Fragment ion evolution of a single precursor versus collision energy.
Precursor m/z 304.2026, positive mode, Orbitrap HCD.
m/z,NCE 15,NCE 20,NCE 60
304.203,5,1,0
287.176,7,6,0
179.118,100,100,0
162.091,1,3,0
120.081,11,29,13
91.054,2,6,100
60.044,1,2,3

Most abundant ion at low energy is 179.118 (C10H15N2O+); at high energy it is 91.054 (C7H7+).
adduct: [M+H]+
fragments: 179.118 C10H15N2O+; 120.081 C8H10N+; 91.054 C7H7+
formula: C17H25N3O2
smiles: NC(=O)CCN(Cc1ccccc1)C(=O)NC1CCCCC1
